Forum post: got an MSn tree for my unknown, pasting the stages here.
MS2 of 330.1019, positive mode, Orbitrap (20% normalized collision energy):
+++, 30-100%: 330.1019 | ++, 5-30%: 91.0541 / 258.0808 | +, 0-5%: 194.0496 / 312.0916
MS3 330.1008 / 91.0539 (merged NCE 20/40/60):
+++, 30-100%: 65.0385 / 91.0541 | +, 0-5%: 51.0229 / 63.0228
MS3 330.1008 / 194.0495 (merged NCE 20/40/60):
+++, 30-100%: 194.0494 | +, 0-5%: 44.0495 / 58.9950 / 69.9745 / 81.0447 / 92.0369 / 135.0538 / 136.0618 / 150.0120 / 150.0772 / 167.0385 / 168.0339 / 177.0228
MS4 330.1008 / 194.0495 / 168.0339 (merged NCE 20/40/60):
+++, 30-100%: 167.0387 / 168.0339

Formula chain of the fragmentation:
C15H16N5O2S+, minus C8H9N5O2S gives C7H7+
C15H16N5O2S+, minus C8H8O2 gives C7H8N5S+, minus C2H2 gives C5H6N5S+
- What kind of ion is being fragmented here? [M+H]+
- Molecular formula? C15H15N5O2S
- Give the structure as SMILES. C(c1ccccc1)n1c(SC(C)C(=O)O)nc2c(N)ncnc21
